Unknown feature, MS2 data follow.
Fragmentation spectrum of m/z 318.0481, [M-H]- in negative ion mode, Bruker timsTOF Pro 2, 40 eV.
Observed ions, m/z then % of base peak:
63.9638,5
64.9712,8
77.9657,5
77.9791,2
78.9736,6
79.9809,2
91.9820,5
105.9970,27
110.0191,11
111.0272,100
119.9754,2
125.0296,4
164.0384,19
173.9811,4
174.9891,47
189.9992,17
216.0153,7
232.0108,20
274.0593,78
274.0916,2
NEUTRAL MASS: 319.0548
NEUTRAL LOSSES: CO2 (carbon dioxide) to 274.0593
FORMULA: C12H17NO5S2
GROUPS: carboxylic acid, sulfonamide, morpholine, thiophene
NAME: 2-{4-[(3,5-dimethylthiophen-2-yl)sulfonyl]morpholin-3-yl}acetic acid
SMILES: Cc1cc(C)c(S(=O)(=O)N2CCOCC2CC(=O)O)s1
